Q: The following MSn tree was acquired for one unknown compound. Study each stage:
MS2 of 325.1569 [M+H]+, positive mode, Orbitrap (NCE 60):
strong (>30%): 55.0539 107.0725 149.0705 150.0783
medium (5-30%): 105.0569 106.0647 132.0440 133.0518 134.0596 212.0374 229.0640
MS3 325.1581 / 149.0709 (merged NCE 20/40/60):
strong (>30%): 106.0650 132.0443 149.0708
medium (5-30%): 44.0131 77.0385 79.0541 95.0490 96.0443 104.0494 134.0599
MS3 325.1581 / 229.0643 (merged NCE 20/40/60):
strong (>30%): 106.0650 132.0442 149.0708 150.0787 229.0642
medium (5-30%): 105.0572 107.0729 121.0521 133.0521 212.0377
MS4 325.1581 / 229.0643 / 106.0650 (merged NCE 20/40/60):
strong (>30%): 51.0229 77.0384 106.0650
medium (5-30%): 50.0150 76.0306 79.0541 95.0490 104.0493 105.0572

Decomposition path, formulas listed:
C16H25N2O3S+, minus C8H16O2S gives C8H9N2O+
C16H25N2O3S+, minus C7H12 gives C9H13N2O3S+, minus C2H5NO3S gives C7H8N+
Q: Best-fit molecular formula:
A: C16H24N2O3S
Q: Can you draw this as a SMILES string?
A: C1CCCC(NC(=O)c2ccc(N(C)S(C)(=O)=O)cc2)CC1
